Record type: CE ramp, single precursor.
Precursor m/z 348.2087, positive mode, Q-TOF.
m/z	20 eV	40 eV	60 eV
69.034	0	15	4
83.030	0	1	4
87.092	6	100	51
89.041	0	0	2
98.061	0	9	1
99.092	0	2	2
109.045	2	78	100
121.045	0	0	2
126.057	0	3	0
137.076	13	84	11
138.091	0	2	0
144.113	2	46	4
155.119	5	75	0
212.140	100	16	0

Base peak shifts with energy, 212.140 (C10H18N3O2+) first, then 109.045 (C7H6F+) at the top of the ramp.
Give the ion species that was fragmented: [M+H]+. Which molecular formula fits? C19H26FN3O2. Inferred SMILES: CC(C)(NCC(=O)N1CCN(C(=O)C2CC2)CC1)c1cccc(F)c1.
